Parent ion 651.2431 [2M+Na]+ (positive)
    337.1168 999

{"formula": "C17H18N2O4", "fragments": "337.1168 C17H18N2NaO4+", "instrument": "Bruker timsTOF Pro 2", "collision_energy": "stepped 20/40/60 eV", "ccs": "263.8"}
